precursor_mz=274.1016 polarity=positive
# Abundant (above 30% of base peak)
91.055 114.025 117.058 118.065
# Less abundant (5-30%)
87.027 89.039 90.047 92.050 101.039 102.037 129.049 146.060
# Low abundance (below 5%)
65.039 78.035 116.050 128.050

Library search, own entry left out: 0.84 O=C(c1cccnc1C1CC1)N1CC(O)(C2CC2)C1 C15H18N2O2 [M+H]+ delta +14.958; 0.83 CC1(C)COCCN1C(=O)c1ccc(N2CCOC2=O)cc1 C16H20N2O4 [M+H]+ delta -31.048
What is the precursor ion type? [M+H]+
Which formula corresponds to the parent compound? C14H15N3OS
Which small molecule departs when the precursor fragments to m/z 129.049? C9H7NO
Structural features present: amide; pyridine; thiazole
Connectivity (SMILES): CCc1csc(NC(=O)C2CC2c2cccnc2)n1
MS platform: Bruker timsTOF Pro 2
Energy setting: 60 eV
CCS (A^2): 169.9
